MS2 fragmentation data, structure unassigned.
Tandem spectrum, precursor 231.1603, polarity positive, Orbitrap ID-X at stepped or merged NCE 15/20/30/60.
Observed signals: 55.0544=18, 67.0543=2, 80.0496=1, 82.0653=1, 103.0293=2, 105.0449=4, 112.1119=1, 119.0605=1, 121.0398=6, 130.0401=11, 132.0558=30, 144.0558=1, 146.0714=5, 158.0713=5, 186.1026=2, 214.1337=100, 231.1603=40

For [M+H]+ the neutral molecule weighs 231.1603 - 1.0073 = 230.1530.
Formula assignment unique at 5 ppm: C13H18N4 (err -0.5 ppm, RDBE 7).
Main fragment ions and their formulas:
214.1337 C13H16N3+, loss of ammonia (H3N)
158.0713 C9H8N3+, loss of C4H11N
146.0714 C8H8N3+, loss of C5H11N
132.0558 C7H6N3+, loss of C6H13N
130.0401 C7H4N3+, loss of C6H15N
105.0449 C6H5N2+, loss of C7H14N2
55.0544 C4H7+, loss of C9H12N4
On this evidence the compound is 5-[4-(2-aminoethyl)piperidin-1-yl]pyridine-2-carbonitrile (C13H18N4), SMILES N#Cc1ccc(N2CCC(CCN)CC2)cn1.
